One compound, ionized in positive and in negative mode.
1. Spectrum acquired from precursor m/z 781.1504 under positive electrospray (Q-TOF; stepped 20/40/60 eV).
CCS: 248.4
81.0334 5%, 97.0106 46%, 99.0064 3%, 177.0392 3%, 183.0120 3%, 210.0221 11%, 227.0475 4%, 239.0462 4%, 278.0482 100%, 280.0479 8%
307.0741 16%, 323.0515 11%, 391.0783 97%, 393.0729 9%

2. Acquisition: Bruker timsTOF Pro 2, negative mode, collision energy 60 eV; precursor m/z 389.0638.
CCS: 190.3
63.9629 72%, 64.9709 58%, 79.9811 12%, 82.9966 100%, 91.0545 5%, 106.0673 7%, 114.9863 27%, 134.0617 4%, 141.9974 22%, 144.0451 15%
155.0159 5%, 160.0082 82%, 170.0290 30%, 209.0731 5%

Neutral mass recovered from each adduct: 390.0716 from 781.1504 as [2M+H]+; 390.0711 from 389.0638 as [M-H]-.
1. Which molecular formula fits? C18H18N2O4S2
2. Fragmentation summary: from the [M-H]- precursor, 170.0290 C7H8NO2S-; 160.0082 C5H6NO3S-; 82.9966 C4H3S-; 64.9709 HO2S-; 63.9629 O2S-
3. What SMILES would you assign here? c1(CNS(=O)(=O)c2ccc(C)c(C(=O)NCc3cccs3)c2)ccco1
